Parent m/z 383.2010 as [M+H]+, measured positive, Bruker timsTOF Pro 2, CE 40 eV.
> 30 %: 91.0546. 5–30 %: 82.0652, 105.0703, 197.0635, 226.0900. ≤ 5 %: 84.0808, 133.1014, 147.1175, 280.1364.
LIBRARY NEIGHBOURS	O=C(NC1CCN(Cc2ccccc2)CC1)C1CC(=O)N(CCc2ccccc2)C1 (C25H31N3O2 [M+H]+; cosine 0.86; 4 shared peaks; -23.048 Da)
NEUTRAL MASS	382.1926
CANDIDATE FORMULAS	C19H28ClFN4O (+0.4 ppm), C19H27F5O2 (+1.6 ppm), C19H30N2O4S (+2.9 ppm), C18H29F3O5 (-7.8 ppm), C18H33F2O2PS (+7.9 ppm); 67 CHNOPSFCl formulas within 10 ppm
FORMULA	C19H30N2O4S
PRECURSOR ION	C19H31N2O4S+
FRAGMENTS	226.0900 C11H16NO2S+; 197.0635 C10H13O2S+; 133.1014 C10H13+; 82.0652 C5H8N+
DIAGNOSTIC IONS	84.0808 = tetrahydropyridinium (piperidine type)
SMILES	CCN(CC(=O)O)C1CCN(S(=O)(=O)c2ccccc2C(C)(C)C)CC1
NAME	2-{[1-(2-tert-butylbenzenesulfonyl)piperidin-4-yl](ethyl)amino}acetic acid
